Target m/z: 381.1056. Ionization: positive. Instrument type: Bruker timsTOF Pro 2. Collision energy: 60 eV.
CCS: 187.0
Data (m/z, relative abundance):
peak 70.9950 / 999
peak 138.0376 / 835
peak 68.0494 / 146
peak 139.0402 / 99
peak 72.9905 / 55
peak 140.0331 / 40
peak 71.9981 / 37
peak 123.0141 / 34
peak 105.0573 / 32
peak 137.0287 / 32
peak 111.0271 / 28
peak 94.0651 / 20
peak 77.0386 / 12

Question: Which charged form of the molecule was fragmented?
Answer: [M+H]+
Question: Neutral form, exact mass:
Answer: 380.0977
Question: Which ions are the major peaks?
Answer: 138.0376 C7H8NS+; 123.0141 C6H5NS+
Question: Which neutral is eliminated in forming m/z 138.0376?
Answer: C9H13N3O3S
Question: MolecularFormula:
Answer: C16H20N4O3S2
Question: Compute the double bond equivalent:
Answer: 9
Question: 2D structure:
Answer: CCS(=O)(=O)N1CCc2c(ncn(Cc3csc(C4CC4)n3)c2=O)C1
